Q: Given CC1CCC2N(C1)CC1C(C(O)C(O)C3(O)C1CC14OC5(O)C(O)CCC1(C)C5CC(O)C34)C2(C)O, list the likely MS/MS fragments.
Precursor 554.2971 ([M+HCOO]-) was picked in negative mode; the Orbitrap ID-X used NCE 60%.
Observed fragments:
+++, 30-100%:
85.029 [C4H5O2-]
++, 5-30%:
57.034 [C3H5O-],59.014 [C2H3O2-],71.014 [C3H3O2-],72.993 [C2HO3-],73.029 [C3H5O2-],84.021 [C4H4O2-],123.045 [C7H7O2-],125.060 [C7H9O2-],140.108 [C8H14NO-],193.101,268.170,286.180 [C18H24NO2-],326.211,332.200,350.210,390.242,418.236,436.248 [C27H34NO4-],454.260 [C27H36NO5-]
